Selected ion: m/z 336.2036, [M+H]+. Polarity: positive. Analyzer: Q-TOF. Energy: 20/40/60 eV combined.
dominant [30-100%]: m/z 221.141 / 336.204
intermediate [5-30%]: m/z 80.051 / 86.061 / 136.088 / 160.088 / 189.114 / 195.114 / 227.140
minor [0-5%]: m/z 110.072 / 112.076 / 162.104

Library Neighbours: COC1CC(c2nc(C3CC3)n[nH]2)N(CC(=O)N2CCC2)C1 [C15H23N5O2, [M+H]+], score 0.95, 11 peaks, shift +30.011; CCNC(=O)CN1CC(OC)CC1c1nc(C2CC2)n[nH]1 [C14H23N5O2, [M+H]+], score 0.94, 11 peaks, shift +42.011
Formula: C16H25N5O3
Fragments: 227.140 C11H19N2O3+, 221.141 C11H17N4O+, 189.114 C10H13N4+, 160.088 C9H10N3+, 136.088 C7H10N3+
Name: 2-[(2S,4R)-2-(3-cyclopropyl-1H-1,2,4-triazol-5-yl)-4-methoxypyrrolidin-1-yl]-1-(morpholin-4-yl)ethan-1-one
Smiles: COC1CC(c2nc(C3CC3)n[nH]2)N(CC(=O)N2CCOCC2)C1
